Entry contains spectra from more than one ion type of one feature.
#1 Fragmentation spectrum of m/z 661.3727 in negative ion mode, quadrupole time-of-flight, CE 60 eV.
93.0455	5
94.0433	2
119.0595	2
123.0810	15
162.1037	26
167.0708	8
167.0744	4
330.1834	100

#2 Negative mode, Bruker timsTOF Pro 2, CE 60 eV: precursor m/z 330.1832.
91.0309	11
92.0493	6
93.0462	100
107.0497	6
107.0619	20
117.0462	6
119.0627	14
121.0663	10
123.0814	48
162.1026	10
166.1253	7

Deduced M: 331.1900 from 661.3727 as [2M-H]-, 331.1905 from 330.1832 as [M-H]-.
Formula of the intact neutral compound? C18H25N3O3. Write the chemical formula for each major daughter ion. from the [M-H]- precursor, 123.0814 C8H11O-; 119.0627 C7H7N2-; 107.0619 C6H7N2-; 93.0462 C5H5N2-; 91.0309 C5H3N2-. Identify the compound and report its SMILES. O=C(O)CC1(CC(=O)N2CCN(c3ccccn3)CC2)CCCC1.
